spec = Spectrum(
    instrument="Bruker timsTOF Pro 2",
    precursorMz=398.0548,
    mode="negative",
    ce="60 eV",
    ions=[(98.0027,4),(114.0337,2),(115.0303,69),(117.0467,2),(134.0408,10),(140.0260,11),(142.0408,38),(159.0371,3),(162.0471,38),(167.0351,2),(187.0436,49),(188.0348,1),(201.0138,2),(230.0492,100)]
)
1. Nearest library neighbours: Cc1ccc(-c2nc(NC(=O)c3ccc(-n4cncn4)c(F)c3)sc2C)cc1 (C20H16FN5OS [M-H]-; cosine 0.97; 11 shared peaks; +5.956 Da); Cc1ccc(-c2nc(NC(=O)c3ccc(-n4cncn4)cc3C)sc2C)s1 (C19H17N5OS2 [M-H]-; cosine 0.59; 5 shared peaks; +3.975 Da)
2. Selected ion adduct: [M-H]-
3. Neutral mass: 399.0624
4. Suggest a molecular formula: C18H14FN5OS2
5. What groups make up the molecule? amide, benzene ring, thiophene, thiazole, aryl fluoride
6. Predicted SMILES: Cc1ccc(-c2nc(NC(=O)c3ccc(-n4cncn4)c(F)c3)sc2C)s1
